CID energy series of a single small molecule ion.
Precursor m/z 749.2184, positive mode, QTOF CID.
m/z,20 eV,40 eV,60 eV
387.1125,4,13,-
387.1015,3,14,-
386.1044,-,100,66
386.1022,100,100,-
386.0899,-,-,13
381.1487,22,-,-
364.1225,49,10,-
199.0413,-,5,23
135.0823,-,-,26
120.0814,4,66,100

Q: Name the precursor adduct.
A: [2M+Na]+
Q: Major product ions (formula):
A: 386.1044 C18H21NNaO5S+; 199.0413 C9H11O3S+; 120.0814 C8H10N+
Q: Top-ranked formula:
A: C18H21NO5S
Q: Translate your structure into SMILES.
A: COc1ccc(S(=O)(=O)NC(Cc2ccccc2)C(=O)O)c(C)c1C
